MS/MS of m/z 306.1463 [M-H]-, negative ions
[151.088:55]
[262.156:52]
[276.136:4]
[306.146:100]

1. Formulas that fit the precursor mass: C15H21N3O4 (+1.2 ppm), C10H22ClN7O2 (+4.0 ppm), C15H21F4NO (-7.7 ppm), C13H20F3N3O2 (+9.2 ppm), C12H25N3O4S (-9.8 ppm); 22 CHNOPSFCl formulas within 10 ppm
2. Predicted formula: C15H21N3O4
3. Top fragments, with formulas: 276.136 C14H18N3O3-; 262.156 C14H20N3O2-; 151.088 C8H11N2O-
4. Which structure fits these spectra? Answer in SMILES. C1CC(C)(C(=O)O)CN1C(=O)c1ccc(=O)n(CCCC)n1
5. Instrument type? Bruker timsTOF Pro 2
6. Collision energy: 20/40 eV combined
7. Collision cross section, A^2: 179.1
